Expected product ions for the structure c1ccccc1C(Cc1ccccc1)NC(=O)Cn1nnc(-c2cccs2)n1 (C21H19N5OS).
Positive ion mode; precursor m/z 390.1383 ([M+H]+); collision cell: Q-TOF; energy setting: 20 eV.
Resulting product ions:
• 181.1018 → 100
• 390.1381 → 15
• 182.0388 → 10
• 210.0451 → 9
• 193.1016 → 6
• 154.0440 → 4
• 238.1234 → 2
